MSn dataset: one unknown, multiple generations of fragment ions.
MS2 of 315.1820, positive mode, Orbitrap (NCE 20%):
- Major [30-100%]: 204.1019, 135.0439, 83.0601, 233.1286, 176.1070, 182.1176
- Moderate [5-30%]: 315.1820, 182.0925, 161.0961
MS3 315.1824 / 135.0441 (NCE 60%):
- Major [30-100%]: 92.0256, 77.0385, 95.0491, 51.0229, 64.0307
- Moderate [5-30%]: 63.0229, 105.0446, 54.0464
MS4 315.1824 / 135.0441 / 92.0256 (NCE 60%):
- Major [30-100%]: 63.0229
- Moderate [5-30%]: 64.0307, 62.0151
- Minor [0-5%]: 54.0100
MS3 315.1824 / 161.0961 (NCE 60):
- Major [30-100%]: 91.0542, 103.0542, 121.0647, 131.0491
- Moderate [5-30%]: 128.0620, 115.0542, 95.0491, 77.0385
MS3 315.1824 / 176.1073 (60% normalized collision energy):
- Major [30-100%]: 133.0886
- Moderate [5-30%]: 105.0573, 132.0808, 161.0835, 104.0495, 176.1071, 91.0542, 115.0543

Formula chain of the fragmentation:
C17H23N4O2+, minus C6H10N4O gives C11H13O+
C17H23N4O2+, minus C6H9N3O gives C11H14NO+
Q: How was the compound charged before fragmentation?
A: [M+H]+
Q: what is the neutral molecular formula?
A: C17H22N4O2
Q: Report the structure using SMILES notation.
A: COc1cccc(C2CCCN2C(=O)NCc2cnn(C)c2)c1
